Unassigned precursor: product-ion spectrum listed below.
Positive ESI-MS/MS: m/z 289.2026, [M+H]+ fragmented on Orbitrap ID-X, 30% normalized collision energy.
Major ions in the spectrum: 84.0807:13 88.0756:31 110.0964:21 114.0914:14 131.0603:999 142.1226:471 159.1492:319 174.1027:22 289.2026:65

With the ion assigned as [M+H]+, the free molecule has mass 289.2026 - 1.0073 = 288.1953.
5 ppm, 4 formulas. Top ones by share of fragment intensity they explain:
C16H24N4O +1.1 ppm, 100%
C16H32S2 +2.7 ppm, 0%
C13H25FN4O2 -2.9 ppm, 46%
C14H29N2O2P -4.7 ppm, 46%
Formula C16H24N4O matches the most product ion signal (+1.1 ppm, 7 rings plus double bonds).
Explaining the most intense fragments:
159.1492 C8H19N2O+, loss of C8H6N2
142.1226 C8H16NO+, loss of C8H9N3
131.0603 C8H7N2+, loss of C8H18N2O
88.0756 C4H10NO+, loss of C12H15N3
It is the C16H24N4O compound drawn as COCCN1CCC(NCc2ccc3nc[nH]c3c2)CC1.
